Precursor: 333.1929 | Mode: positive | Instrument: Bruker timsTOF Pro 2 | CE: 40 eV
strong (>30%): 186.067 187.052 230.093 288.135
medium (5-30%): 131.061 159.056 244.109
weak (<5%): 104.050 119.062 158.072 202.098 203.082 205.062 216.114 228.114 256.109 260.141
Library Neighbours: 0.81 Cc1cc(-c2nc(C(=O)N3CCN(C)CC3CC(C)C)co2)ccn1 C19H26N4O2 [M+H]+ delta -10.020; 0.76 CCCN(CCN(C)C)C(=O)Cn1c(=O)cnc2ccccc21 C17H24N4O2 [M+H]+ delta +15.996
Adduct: [M+H]+
Candidate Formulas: C10H24N10OS (+0.3 ppm), C12H27F3N4OS (-0.4 ppm), C17H24N4O3 (+2.4 ppm), C16H29ClN2O3 (-3.2 ppm), C15H21FN8 (-5.1 ppm); 25 CHNOPSFCl formulas within 10 ppm
Formula: C17H24N4O3
Neutral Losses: C2H7N (dimethylamine or ethylamine) to 288.135
Smiles: COCCN(CCN(C)C)C(=O)c1coc(-c2ccnc(C)c2)n1
